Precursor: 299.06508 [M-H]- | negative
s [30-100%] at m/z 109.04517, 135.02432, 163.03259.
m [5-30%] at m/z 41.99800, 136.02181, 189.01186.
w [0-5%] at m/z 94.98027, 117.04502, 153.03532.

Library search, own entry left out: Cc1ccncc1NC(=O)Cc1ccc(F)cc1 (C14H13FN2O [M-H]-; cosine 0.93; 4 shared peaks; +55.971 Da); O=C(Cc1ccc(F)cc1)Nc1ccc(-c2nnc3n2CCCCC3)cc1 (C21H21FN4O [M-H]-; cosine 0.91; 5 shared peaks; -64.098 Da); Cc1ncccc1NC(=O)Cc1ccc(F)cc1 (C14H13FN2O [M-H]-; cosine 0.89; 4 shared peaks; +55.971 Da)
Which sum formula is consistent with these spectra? C16H13FN2OS
Putative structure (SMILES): Cc1nc2ccc(NC(=O)Cc3ccc(F)cc3)cc2s1
Instrument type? Orbitrap ID-X
CE: NCE 60%
